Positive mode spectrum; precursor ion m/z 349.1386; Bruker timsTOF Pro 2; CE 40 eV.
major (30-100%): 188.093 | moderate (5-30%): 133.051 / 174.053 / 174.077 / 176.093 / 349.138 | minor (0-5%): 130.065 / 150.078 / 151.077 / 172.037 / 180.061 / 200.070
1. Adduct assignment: [M+H]+
2. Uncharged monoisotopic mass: 348.1310
3. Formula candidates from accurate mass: C16H15F3N6 (+0.8 ppm), C17H26ClFO2S (-3.7 ppm), C20H22ClFO2 (+6.0 ppm), C13H27F2O4PS (-6.5 ppm), C12H21ClF4N4O (-7.7 ppm); 87 CHNOPSFCl formulas within 10 ppm
4. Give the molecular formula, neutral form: C16H15F3N6
5. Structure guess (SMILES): Cn1ncc2c(NC3CN(c4ccc(C(F)(F)F)cc4)C3)ncnc21
